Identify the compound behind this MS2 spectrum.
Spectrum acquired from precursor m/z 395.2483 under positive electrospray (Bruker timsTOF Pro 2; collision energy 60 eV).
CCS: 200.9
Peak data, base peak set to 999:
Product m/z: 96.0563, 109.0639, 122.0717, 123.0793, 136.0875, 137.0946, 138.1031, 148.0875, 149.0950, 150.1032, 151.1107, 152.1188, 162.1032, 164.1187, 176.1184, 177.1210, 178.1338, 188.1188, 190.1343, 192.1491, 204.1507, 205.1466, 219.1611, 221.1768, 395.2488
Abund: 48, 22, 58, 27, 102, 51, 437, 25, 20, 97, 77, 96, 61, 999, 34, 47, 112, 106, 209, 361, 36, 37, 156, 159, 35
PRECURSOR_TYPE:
[M+H]+
Fragment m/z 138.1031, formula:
C7H12N3+
What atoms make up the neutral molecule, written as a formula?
C20H34N4O2S
Which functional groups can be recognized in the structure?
sulfonamide, piperidine
Connectivity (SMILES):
O=S(=O)(CCC1CCCCC1)N1CCCC(c2nnc3n2CCCCC3)C1
